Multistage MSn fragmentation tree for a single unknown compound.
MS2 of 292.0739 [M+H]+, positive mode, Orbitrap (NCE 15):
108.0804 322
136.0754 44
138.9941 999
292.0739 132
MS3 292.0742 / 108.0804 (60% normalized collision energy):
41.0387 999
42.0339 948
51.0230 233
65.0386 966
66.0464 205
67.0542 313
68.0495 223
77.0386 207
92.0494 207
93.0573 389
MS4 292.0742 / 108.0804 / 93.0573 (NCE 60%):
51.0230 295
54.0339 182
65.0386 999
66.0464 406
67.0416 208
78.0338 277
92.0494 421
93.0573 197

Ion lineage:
C15H15ClNO3+, minus C8H5ClO3 gives C7H10N+, minus CH3 gives C6H7N+
1. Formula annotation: C15H14ClNO3
2. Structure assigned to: zomepirac
3. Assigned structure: Cc1cc(CC(=O)O)n(C)c1C(=O)c1ccc(Cl)cc1
